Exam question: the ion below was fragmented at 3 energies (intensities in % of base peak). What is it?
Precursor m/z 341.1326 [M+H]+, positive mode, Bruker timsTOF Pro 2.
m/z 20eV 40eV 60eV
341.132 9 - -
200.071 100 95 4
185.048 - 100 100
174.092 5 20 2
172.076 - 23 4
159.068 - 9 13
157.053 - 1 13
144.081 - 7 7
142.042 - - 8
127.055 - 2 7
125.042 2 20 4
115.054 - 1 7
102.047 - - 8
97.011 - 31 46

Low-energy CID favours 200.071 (C12H10NO2+), whereas high-energy CID favours 185.048 (C11H7NO2+).
fragments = 200.071 C12H10NO2+; 185.048 C11H7NO2+; 174.092 C11H12NO+; 172.076 C11H10NO+; 159.068 C10H9NO+; 157.053 C10H7NO+; 125.042 C7H9S+; 97.011 C5H5S+
formula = C19H20N2O2S
smiles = COc1ccccc1-c1c[nH]cc1C(=O)NC(C)Cc1ccsc1
